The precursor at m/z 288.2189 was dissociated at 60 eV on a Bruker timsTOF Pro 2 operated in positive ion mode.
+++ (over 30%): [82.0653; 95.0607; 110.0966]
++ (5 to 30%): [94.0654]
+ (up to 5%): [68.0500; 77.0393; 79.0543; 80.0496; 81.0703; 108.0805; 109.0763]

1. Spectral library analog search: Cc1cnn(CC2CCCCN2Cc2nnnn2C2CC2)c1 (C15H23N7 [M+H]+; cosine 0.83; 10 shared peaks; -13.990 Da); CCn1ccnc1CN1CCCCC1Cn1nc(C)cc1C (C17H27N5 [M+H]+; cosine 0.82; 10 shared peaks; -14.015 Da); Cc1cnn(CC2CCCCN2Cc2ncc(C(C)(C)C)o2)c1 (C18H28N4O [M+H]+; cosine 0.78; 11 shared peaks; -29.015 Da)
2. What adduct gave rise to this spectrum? [M+H]+
3. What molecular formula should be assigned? C16H25N5
4. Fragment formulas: 110.0966 C7H12N+, 109.0763 C6H9N2+, 95.0607 C5H7N2+, 94.0654 C6H8N+, 82.0653 C5H8N+, 81.0703 C6H9+, 80.0496 C5H6N+, 79.0543 C6H7+
5. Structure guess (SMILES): Cc1cc(C)n(CC2CCCCN2Cc2nccn2C)n1
